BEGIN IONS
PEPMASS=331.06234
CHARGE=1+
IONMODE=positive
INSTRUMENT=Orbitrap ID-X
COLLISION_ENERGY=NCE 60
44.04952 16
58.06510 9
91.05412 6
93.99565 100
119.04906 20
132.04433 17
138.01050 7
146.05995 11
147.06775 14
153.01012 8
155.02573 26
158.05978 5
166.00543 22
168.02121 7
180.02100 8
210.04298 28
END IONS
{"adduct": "[M+H]+", "neutral_mass": "330.0553", "precursor_ion": "C12H16ClN4O3S+", "formula": "C12H15ClN4O3S", "smiles": "CNS(=O)(=O)CCn1cc(-c2ccc(OC)cc2Cl)nn1"}
